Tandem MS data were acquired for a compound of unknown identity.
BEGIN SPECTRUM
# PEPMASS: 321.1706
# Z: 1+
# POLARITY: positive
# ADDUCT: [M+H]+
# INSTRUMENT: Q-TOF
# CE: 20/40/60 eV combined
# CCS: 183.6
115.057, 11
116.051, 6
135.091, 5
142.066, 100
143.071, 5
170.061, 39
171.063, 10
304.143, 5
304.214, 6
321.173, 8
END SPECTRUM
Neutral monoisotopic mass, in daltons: 320.1637. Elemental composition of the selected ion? C19H21N4O+. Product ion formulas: 170.061 C11H8NO+, 142.066 C10H8N+, 135.091 C8H11N2+, 116.051 C8H6N+. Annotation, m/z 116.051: C8H6N+. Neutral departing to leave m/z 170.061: C8H13N3. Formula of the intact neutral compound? C19H20N4O. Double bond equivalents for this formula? 12. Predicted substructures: amide; benzene ring; pyridine; pyrazole. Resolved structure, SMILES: O=C(Cc1cccc2cccnc12)NCc1[nH]nc2c1CCCC2.
